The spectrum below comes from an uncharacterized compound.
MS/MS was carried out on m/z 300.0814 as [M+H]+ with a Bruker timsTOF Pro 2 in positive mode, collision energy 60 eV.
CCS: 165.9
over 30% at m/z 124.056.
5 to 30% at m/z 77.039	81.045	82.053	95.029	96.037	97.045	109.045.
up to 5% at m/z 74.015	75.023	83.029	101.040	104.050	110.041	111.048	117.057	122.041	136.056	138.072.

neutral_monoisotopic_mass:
299.0740
Fragment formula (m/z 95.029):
C6H4F+
Which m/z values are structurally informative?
109.045 = fluorobenzyl; 77.039 = phenyl
Elemental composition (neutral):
C12H14FN3O3S
Substructure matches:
alcohol, aniline nitrogen, sulfonamide, benzene ring, pyrazole, aryl fluoride
Please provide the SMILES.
Cn1cc(S(=O)(=O)N(CCO)c2cccc(F)c2)cn1
